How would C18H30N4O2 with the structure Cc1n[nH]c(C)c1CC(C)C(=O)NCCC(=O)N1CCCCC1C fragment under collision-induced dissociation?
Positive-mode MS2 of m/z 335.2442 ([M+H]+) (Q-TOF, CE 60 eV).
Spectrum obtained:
'68.050' '44', '100.113' '89', '109.076' '999', '126.092' '25',
'137.108' '29', '154.123' '71'
Collision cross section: 179.5
